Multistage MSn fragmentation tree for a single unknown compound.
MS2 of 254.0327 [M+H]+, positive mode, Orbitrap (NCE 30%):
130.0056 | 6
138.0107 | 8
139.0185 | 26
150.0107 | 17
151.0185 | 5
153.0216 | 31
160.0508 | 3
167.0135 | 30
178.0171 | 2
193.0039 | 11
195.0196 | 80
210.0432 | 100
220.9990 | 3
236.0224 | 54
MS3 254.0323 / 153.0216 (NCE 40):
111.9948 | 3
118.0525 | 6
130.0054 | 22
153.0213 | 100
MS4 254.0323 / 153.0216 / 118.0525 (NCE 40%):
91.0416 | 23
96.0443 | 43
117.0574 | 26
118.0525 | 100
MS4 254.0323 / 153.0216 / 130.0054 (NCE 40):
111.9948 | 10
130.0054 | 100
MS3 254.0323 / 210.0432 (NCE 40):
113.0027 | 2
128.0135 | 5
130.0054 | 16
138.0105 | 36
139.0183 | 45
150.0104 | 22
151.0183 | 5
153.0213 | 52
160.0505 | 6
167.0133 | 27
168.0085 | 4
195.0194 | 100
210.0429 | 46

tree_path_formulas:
C10H9ClN3O3+, minus CO2 gives C9H9ClN3O+
Formula	C10H8ClN3O3
Smiles	COc1cc(C(=O)O)n(-c2ncccc2Cl)n1
